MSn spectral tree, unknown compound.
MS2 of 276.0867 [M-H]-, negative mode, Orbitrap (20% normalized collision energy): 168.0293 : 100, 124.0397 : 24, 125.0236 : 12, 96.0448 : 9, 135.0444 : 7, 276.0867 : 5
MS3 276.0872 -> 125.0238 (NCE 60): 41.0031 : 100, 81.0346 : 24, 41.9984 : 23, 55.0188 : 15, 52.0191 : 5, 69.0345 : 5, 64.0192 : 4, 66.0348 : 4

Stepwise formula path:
C14H14NO5- -(C8H9NO2)-> C6H5O3-
- Best-fit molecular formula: C14H15NO5
- Give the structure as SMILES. O(Cc1ccccc1)C(=O)N1CC(=O)CCC1C(=O)O
